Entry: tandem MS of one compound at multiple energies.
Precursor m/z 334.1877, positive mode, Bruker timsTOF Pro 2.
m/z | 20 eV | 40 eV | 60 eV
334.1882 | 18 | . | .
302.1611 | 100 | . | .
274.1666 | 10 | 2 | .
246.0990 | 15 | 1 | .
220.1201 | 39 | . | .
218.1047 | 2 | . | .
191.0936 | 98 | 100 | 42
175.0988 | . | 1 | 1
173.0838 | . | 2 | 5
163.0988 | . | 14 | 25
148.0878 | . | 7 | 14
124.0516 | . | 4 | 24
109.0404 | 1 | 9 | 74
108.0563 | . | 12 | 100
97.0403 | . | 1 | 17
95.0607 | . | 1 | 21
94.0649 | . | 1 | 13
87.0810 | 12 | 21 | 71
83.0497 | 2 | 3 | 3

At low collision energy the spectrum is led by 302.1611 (C15H20N5O2+); at high energy, 108.0563 (C5H6N3+) takes over.
1. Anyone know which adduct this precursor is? [M+H]+
2. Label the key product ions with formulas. 302.1611 C15H20N5O2+, 246.0990 C11H12N5O2+, 220.1201 C10H14N5O+, 191.0936 C9H11N4O+, 163.0988 C8H11N4+, 109.0404 C5H5N2O+, 108.0563 C5H6N3+, 97.0403 C4H5N2O+
3. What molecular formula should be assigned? C16H23N5O3
4. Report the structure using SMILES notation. CCC(C)(OC)C(=O)N1CC(C)(c2nnc(-c3cn(C)cn3)o2)C1
